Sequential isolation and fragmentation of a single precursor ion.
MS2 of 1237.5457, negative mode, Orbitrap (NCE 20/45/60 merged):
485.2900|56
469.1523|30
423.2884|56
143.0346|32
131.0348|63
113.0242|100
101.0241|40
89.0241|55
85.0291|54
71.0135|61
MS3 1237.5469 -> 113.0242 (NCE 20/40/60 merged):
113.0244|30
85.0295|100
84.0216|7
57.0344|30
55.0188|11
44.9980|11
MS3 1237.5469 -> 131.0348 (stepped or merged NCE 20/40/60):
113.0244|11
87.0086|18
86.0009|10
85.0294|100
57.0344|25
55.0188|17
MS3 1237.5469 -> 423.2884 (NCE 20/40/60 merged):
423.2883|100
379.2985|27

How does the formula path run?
C57H89O29- -(C52H84O26)-> C5H5O3-
C57H89O29- -(C52H82O25)-> C5H7O4-
Question: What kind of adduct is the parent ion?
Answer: [M-H]-
Question: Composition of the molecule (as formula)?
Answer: C57H90O29
Question: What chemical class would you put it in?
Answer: Prenol lipids / Terpene glycosides
Question: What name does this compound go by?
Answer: Platyconic acid A
Question: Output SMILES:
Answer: CC1OC(OC2C(OC(=O)C34CCC(C)(C)CC3C3=CCC5C6(C)CC(O)C(OC7OC(CO)C(O)C(O)C7O)C(CO)(C(=O)O)C6CCC5(C)C3(C)CC4O)OCC(O)C2O)C(O)C(O)C1OC1OCC(O)C(OC2OCC(O)(CO)C2O)C1O
Question: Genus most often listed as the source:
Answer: Platycodon
